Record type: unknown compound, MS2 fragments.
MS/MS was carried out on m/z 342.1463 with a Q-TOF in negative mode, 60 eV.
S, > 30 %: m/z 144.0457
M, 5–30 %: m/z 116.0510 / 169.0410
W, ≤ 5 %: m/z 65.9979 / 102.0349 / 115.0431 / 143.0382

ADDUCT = [M-H]-
FORMULA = C18H21N3O4
SMILES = CNC(=O)C1(COC)CCCN1C(=O)c1cc(=O)c2ccccc2[nH]1
